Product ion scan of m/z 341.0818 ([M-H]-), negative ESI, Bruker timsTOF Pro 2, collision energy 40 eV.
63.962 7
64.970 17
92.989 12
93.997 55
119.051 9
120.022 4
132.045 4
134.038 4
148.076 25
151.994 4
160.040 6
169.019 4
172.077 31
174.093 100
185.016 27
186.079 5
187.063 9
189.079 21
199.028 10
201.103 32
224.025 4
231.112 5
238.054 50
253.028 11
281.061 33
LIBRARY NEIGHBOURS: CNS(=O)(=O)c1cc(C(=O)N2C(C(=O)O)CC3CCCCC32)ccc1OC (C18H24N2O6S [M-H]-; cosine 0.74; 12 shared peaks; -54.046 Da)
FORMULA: C14H18N2O6S
PRECURSOR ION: C14H17N2O6S-
FRAGMENTS: 238.054 C11H12NO3S-, 174.093 C11H12NO-, 93.997 CH4NO2S-
GROUPS: carboxylic acid; amide; methoxy; sulfonamide; benzene ring
SMILES: CNS(=O)(=O)c1cc(C(=O)N(CC(=O)O)C2CC2)ccc1OC
NAME: 2-{N-cyclopropyl-1-[4-methoxy-3-(methylsulfamoyl)phenyl]formamido}acetic acid
